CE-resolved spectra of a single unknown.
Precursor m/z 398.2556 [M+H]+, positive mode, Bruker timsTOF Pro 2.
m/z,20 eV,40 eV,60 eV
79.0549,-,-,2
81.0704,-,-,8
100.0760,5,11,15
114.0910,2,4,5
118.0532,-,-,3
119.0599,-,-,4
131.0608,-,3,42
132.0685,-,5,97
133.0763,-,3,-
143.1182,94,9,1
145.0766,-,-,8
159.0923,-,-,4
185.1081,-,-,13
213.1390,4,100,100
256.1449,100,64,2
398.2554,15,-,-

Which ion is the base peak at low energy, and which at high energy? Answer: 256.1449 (C15H18N3O+) and 213.1390 (C14H17N2+), respectively.
formula	C22H31N5O2
smiles	O=C(NC(c1nc2ccccc2[nH]1)C1CCCCC1)N1CC(N2CCC(O)C2)C1
